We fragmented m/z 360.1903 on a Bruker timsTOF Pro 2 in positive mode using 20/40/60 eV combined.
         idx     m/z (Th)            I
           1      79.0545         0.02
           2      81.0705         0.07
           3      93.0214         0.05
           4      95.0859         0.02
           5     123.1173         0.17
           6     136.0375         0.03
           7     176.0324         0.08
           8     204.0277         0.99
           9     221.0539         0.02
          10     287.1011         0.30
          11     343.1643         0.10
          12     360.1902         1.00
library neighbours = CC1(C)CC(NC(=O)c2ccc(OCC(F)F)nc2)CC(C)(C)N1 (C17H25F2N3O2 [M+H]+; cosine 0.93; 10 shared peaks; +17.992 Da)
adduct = [M+H]+
formula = C17H24F3N3O2
fragments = 287.1011 C13H14F3N2O2+; 204.0277 C8H5F3NO2+; 123.1173 C9H15+
smiles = CC1(C)CC(NC(=O)c2ccc(OCC(F)(F)F)nc2)CC(C)(C)N1
name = N-(2,2,6,6-tetramethylpiperidin-4-yl)-6-(2,2,2-trifluoroethoxy)pyridine-3-carboxamide
